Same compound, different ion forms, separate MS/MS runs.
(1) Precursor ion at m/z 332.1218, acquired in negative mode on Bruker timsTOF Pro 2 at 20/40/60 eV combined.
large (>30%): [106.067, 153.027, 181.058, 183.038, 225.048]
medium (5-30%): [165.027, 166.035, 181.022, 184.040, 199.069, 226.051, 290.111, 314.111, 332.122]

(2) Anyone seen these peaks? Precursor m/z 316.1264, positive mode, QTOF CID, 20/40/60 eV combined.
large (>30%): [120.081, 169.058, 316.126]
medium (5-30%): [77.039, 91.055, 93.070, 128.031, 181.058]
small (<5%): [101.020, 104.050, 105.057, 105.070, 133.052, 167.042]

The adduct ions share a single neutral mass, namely 333.1291 from 332.1218 as [M-H]-, 333.1297 from 316.1264 as [M+H-H2O]+.
{"formula": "C17H17F2N3O2", "fragments": "from the [M+H-H2O]+ precursor, 181.058 C9H7F2N2+, 169.058 C8H7F2N2+, 128.031 C6H4F2N+, 120.081 C8H10N+, 91.055 C7H7+", "smiles": "Fc1cc(NC(C)=O)c(NCC(=O)Nc2ccc(C)cc2)cc1F"}
